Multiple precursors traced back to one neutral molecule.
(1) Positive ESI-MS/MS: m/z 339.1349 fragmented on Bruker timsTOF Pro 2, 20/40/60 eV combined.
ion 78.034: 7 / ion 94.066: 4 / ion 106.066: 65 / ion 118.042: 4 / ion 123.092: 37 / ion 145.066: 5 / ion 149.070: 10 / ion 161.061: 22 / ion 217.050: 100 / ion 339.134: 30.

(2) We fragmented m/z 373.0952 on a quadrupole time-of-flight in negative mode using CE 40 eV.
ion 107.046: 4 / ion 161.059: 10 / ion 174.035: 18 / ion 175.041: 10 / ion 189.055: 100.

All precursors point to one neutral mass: 338.1276 from 339.1349 as [M+H]+; 338.1258 from 373.0952 as [M+Cl]-.
{"formula": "C19H18N2O4", "fragments": "from the [M+H]+ precursor, 217.050 C12H9O4+, 161.061 C10H9O2+, 149.070 C8H9N2O+, 123.092 C7H11N2+, 106.066 C7H8N+", "name": "2-(7-methoxy-2-oxo-2H-chromen-4-yl)-N-[2-(pyridin-2-yl)ethyl]acetamide", "smiles": "COc1ccc2c(CC(=O)NCCc3ccccn3)cc(=O)oc2c1"}
